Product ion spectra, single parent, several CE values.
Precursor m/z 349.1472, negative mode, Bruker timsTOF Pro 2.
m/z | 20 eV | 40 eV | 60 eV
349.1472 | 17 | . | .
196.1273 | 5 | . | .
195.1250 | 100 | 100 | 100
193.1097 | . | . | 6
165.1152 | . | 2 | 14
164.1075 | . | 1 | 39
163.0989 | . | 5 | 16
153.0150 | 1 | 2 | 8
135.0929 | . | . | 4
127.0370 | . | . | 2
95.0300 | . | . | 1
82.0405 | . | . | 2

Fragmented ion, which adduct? [M-H]-. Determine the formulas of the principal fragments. 195.1250 C9H15N4O-; 163.0989 C8H11N4-. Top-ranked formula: C17H20F2N4O2. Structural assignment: COCc1n[nH]c(C2CCCCN2C(=O)Cc2cc(F)ccc2F)n1.
